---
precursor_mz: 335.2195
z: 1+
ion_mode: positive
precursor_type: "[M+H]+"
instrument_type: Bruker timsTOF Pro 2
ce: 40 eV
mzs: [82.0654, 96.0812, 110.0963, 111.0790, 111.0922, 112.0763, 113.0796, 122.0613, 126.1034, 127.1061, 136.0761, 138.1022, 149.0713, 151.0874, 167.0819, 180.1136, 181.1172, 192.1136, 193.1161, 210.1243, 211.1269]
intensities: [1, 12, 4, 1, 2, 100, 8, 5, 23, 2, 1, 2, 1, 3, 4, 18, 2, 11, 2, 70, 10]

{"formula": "C16H26N6O2", "smiles": "Cc1noc(CC2(O)CCCN(Cc3nnc(C(C)C)n3C)C2)n1"}
